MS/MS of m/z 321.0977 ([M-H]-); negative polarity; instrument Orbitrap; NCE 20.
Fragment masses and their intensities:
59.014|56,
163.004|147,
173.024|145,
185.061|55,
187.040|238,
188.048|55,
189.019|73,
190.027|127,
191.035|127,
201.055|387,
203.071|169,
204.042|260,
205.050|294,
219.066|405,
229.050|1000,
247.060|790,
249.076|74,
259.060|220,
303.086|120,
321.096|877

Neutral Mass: 322.1053
Precursor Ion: C16H17O7-
Fragments: 247.060 C13H11O5-; 229.050 C13H9O4-; 219.066 C12H11O4-
Neutral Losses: C3H6O2 (C3H6O2 (methyl acetate or propionic acid)) to 247.060
Formula: C16H18O7
Rdbe: 8
Class: Organoheterocyclic compounds > Naphthopyrans > Naphthopyranones
Np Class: Polyketides; Naphthalenes
Groups: ketone, phenol, alcohol, benzene ring
Smiles: CC1OC(CCO)CC2(O)C(=O)c3cccc(O)c3C(=O)C12O
